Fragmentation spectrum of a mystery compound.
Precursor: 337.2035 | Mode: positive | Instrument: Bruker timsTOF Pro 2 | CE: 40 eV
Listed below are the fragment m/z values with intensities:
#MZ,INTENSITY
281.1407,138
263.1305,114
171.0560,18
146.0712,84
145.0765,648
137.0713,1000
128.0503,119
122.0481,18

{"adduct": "[M+H]+", "formula": "C20H24N4O", "smiles": "n1c(NC(=O)c2cc(C(C)C)n(C(C)(C)C)n2)ccc2ccccc12"}
